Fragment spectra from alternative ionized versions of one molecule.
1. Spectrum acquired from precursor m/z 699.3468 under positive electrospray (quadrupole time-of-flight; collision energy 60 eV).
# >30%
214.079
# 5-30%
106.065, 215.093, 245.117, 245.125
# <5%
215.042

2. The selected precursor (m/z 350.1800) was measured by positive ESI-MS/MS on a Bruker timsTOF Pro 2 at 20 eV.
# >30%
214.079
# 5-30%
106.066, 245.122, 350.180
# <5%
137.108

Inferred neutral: 349.1698 from 699.3468 as [2M+H]+; 349.1727 from 350.1800 as [M+H]+
Give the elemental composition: C17H21F2N5O
Identify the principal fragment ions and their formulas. from the [M+H]+ precursor, 245.122 C10H15F2N4O+, 214.079 C9H10F2N3O+
Assigned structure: CC1CC(C(F)F)n2ncc(C(=O)N(C)C(C)c3cccnc3)c2N1
